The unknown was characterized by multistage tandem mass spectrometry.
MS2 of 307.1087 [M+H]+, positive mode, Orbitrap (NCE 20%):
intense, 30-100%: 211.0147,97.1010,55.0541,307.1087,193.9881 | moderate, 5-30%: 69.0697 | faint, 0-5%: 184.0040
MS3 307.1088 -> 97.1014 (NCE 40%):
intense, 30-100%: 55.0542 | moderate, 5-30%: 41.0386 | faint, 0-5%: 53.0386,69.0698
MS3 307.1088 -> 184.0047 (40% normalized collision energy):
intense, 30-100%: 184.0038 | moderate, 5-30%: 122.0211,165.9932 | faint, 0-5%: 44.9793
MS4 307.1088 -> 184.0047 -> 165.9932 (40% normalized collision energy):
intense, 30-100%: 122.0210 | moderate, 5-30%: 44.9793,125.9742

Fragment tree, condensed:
C13H18F3N2OS+ -(C6H5F3N2OS)-> C7H13+
formula	C13H17F3N2OS
smiles	CCC1(CNC(=O)Cc2nc(C(F)(F)F)cs2)CCC1
